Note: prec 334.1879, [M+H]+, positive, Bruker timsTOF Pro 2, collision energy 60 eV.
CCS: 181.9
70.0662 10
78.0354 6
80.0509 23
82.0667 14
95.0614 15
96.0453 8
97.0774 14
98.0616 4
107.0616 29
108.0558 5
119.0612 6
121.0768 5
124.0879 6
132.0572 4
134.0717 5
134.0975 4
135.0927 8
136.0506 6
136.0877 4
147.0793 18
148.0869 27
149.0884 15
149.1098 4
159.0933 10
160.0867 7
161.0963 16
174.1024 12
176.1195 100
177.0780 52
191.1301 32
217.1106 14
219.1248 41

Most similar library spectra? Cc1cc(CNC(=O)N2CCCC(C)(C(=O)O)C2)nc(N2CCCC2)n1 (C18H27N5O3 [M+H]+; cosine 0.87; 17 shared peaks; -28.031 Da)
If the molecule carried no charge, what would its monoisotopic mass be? 333.1801
Formula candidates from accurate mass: C16H23N5O3 (+1.6 ppm), C13H24FN5O4 (-1.8 ppm), C11H23F4N5O2 (+5.5 ppm); 23 CHNOPSFCl formulas within 10 ppm
Top-ranked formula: C16H23N5O3
Product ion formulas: 219.1248 C11H15N4O+, 177.0780 C8H9N4O+, 176.1195 C10H14N3+
Assigned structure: Cc1cc(CNC(=O)N2CCC(C(=O)O)C2)nc(N2CCCC2)n1
Assigned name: 1-({[6-methyl-2-(pyrrolidin-1-yl)pyrimidin-4-yl]methyl}carbamoyl)pyrrolidine-3-carboxylic acid
